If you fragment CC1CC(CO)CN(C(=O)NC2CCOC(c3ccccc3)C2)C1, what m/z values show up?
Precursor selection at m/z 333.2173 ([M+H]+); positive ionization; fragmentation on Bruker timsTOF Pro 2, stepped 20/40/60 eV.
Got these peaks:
MZ:
91.0546 95.0858 112.1125 115.0549 117.0705 128.0627 130.1232 143.0862 156.1026 173.1290 229.1555 333.2188
Relative:
12 10 15 20 100 37 11 28 45 45 33 47
Ion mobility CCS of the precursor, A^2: 184.2
